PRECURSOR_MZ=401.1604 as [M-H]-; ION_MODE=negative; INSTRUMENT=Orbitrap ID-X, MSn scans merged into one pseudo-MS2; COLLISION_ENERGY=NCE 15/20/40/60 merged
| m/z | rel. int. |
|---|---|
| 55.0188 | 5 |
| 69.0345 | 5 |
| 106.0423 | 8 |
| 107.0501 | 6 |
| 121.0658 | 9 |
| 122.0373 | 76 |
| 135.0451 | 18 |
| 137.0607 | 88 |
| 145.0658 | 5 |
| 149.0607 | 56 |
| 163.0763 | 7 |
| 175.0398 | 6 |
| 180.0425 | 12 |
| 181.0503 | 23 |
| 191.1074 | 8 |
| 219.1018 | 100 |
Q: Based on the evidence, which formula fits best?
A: C22H26O7
Q: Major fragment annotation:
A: 219.1018 C13H15O3-; 137.0607 C8H9O2-; 122.0373 C7H6O2-
Q: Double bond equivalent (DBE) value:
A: 10
Q: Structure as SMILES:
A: CCCC1=CC2=C(CO1)C(=O)C(C)(OC(=O)c1c(C)cc(OC)cc1O)C(O)C2
